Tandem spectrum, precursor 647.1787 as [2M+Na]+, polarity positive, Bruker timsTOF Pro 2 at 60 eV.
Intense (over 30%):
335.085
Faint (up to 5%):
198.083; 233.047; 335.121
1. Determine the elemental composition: C14H17FN2O3S
